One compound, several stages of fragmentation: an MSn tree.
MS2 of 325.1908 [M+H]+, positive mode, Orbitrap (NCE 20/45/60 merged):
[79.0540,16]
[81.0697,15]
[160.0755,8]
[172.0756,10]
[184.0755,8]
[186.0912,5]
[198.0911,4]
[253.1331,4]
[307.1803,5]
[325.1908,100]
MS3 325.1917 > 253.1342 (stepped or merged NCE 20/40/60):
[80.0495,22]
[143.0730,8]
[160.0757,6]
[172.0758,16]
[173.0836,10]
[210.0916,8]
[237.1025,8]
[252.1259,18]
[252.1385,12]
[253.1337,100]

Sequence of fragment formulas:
C20H25N2O2+ -(C4H8O)-> C16H17N2O+
Q: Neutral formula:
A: C20H24N2O2
Q: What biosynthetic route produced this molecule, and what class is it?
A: Alkaloids > Tryptophan alkaloids
Q: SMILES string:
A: O(C)c1ccc2nccc(C(O)C3CC4CCN3CC4C=C)c2c1
Q: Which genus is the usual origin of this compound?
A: Cinchona
